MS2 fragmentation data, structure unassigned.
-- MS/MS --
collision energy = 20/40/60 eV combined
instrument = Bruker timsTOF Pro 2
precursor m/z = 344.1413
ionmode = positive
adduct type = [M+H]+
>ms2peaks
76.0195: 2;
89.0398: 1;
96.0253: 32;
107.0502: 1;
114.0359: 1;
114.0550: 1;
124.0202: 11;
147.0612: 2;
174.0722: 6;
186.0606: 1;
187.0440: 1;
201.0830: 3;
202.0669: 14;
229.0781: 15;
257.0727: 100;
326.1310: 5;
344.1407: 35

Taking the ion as [M+H]+, the neutral mass is 344.1413 - 1.0073 = 343.1340 Da.
For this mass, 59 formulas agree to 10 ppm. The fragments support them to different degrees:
C11H18FN9OS +0.3 ppm, 92%
C10H20ClF2N7O2 +1.5 ppm, 92%
C9H20F2N7O3P +2.0 ppm, 95%
C18H18FN3O3 +2.3 ppm, 100%
C12H19FN7O2P +5.4 ppm, 100%
Tie-break: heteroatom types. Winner C18H18FN3O3 (+2.3 ppm, RDBE 11); runner-up C12H19FN7O2P needs more element kinds.
Assigned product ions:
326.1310 C18H17FN3O2+, loss of water (H2O)
257.0727 C14H10FN2O2+, loss of morpholine (C4H9NO)
229.0781 C13H10FN2O+, loss of C5H9NO2
124.0202 C6H3FNO+, loss of C12H16N2O2
96.0253 C5H3FN+, loss of C13H16N2O3
Bond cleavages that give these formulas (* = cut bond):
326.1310 *CCN(CC*)C(=O)c1cc(NC(=O)c2ccc(F)cn2)ccc1C
257.0727 *C(=O)c1cc(NC(=O)c2ccc(F)cn2)ccc1C
229.0781 *c1cc(NC(=O)c2ccc(F)cn2)ccc1C
124.0202 *C(=O)c1ccc(F)cn1
This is 5-fluoro-N-[4-methyl-3-(morpholine-4-carbonyl)phenyl]pyridine-2-carboxamide (C18H18FN3O3): Cc1ccc(NC(=O)c2ccc(F)cn2)cc1C(=O)N1CCOCC1
